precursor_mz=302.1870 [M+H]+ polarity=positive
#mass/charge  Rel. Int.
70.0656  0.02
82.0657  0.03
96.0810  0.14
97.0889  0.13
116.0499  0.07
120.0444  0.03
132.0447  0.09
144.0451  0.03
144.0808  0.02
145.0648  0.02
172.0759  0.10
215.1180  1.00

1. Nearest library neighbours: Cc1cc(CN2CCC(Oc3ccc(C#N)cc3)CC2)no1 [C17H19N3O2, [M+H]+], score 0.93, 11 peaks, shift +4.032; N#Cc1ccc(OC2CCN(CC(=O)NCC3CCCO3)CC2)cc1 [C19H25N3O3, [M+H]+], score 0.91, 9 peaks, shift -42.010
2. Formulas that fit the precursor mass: C12H26F3N3S (-0.8 ppm), C9H25ClFN7O (+1.4 ppm), C17H23N3O2 (+2.3 ppm), C16H28ClNO2 (-3.8 ppm); 15 CHNOPSFCl formulas within 10 ppm
3. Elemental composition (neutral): C17H23N3O2
4. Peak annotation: 215.1180 C13H15N2O+, 172.0759 C11H10NO+, 144.0451 C9H6NO+, 132.0447 C8H6NO+, 120.0444 C7H6NO+, 116.0499 C8H6N+, 97.0889 C6H11N+, 96.0810 C6H10N+
5. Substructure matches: amide; tertiary amine; nitrile; benzene ring; piperidine
6. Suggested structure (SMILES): C1CC(Oc2cccc(C#N)c2)CCN1CCC(=O)N(C)C
7. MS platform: Bruker timsTOF Pro 2
8. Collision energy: 40 eV
9. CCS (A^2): 182.6
